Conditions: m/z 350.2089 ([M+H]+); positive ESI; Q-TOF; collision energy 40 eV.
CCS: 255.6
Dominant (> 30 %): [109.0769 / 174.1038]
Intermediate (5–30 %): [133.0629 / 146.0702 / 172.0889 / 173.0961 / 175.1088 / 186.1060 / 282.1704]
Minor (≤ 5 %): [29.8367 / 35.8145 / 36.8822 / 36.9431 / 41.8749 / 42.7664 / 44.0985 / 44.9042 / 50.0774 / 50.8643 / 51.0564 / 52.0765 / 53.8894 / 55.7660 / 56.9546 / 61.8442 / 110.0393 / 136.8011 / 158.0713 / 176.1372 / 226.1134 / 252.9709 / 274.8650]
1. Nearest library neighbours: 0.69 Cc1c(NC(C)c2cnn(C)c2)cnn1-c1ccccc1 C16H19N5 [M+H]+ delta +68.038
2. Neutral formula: C19H23N7
3. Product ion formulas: 174.1038 C10H12N3+, 173.0961 C10H11N3+, 172.0889 C10H10N3+, 158.0713 C9H8N3+, 133.0629 C7H7N3+, 109.0769 C6H9N2+
4. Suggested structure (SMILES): Cc1cc(CNc2nc3ccccc3n2CCCn2ccnc2)n(C)n1
